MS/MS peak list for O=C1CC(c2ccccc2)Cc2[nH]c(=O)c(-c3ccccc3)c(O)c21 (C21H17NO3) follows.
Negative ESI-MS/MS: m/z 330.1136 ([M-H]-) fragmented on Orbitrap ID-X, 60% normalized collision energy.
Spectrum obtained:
117.0335  1.00
116.0495  0.52
115.0542  0.28 <C9H7->
286.1213  0.21 <C20H16NO->
244.1108  0.18
242.0954  0.14
330.1113  0.13 <C21H16NO3->
166.0645  0.12
